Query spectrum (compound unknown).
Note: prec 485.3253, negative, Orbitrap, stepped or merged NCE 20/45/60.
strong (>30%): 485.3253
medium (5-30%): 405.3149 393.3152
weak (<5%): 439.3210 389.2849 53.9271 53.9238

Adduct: [M-H]-
Molecular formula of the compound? C30H46O5
Canonical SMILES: CC1(C)CCC2(C(=O)O)C(O)CC3(C)C(=CCC4C5(C)CCC(O)C(C)(C=O)C5CCC43C)C2C1
Which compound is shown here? Quillaic acid
